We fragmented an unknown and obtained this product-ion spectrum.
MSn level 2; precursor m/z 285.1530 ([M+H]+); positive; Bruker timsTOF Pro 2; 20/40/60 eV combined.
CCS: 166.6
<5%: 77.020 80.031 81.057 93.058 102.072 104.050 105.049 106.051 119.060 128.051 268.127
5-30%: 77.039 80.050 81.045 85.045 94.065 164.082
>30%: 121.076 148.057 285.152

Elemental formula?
C13H18F2N4O
Give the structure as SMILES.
O=C(NC1CCc2[nH]ncc2C1)N1CCCC1C(F)F
Which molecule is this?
(2S)-2-(difluoromethyl)-N-(4,5,6,7-tetrahydro-1H-indazol-5-yl)pyrrolidine-1-carboxamide
